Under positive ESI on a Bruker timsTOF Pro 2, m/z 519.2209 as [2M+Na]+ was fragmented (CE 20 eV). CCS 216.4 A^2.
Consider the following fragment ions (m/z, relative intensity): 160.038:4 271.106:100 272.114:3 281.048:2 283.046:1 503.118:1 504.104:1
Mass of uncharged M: 248.1161. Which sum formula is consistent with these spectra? C13H16N2O3. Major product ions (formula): 271.106 C13H16N2NaO3+, 160.038 C7H7NNaO2+. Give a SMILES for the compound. C1CCC(C(=O)O)N(C(=O)c2cccc(C)n2)C1. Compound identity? 1-(6-methylpyridine-2-carbonyl)piperidine-2-carboxylic acid.
